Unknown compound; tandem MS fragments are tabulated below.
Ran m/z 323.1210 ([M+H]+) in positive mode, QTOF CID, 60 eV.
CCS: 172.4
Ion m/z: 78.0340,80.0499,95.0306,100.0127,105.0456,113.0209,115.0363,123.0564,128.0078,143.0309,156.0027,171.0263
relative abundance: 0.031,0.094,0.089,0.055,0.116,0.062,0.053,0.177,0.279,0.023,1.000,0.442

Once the [M+H]+ adduct is accounted for, M = 323.1210 - 1.0073 = 322.1137 Da.
Mass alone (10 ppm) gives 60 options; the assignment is C16H16F2N2O3, error +2.6 ppm, RDBE 9.
Proposed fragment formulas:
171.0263 C8H5F2O2+, loss of C8H12N2O
156.0027 C7H2F2O2+, loss of C9H15N2O
128.0078 C6H2F2O+, loss of C10H15N2O2
115.0363 C6H5F2+, loss of C10H12N2O3
113.0209 C6H3F2+, loss of C10H14N2O3
100.0127 C5H2F2+, loss of C11H15N2O3
80.0499 C5H6N+, loss of C11H11F2NO3
78.0340 C5H4N+, loss of C11H13F2NO3
Substructure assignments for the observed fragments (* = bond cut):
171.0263 *C(=O)c1c(F)ccc(F)c1OC
156.0027 *Oc1c(F)ccc(F)c1C(*)=O
128.0078 *Oc1c(F)ccc(F)c1*
115.0363 *c1c(F)ccc(F)c1*
With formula C16H16F2N2O3, the structure that explains the spectrum is CCOc1cc(CNC(=O)c2c(F)ccc(F)c2OC)ccn1.
